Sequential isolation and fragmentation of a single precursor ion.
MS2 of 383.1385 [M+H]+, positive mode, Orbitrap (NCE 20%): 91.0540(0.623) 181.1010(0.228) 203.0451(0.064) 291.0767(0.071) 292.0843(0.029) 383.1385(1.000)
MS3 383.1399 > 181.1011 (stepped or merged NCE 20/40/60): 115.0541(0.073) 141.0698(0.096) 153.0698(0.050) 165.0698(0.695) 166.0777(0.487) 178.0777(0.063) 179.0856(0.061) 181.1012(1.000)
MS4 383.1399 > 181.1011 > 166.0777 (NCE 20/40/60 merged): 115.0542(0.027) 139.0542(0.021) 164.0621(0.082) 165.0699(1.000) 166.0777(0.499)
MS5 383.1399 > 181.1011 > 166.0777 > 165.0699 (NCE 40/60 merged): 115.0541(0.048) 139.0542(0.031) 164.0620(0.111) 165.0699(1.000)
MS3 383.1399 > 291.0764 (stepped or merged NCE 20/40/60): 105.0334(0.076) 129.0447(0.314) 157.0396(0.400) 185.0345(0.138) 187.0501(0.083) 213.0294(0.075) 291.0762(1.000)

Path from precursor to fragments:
C24H19N2O3+ -(C7H8)-> C17H11N2O3+
What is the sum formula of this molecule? C24H18N2O3. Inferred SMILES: N#Cc1c[nH]c2cc(OCc3ccccc3)c(OCc3ccccc3)cc2c1=O.
